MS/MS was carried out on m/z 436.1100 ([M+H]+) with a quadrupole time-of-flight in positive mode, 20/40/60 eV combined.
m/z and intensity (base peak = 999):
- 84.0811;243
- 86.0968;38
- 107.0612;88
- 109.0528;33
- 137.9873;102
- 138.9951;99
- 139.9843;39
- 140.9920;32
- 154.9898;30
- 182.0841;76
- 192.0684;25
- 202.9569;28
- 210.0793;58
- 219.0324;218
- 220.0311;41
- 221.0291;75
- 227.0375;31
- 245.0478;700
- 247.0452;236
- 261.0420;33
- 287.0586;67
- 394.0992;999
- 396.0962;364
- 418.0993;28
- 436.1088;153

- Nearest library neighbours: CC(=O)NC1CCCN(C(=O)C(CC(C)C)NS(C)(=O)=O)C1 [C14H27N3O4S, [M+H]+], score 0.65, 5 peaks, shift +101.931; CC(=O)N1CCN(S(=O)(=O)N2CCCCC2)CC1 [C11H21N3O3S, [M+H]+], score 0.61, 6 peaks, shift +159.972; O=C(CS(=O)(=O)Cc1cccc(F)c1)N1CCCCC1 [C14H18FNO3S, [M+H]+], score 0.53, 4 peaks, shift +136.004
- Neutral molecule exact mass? 435.1020
- Proposed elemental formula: C20H22ClN3O4S
- Fragmentation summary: 394.0992 C18H21ClN3O3S+; 245.0478 C13H10ClN2O+; 138.9951 C7H4ClO+; 107.0612 C6H7N2+; 84.0811 C5H10N+
- Contained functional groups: amide, sulfonamide, benzene ring, piperidine, aryl chloride
- SMILES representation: CC(=O)Nc1ccc(NC(=O)c2cc(S(=O)(=O)N3CCCCC3)ccc2Cl)cc1
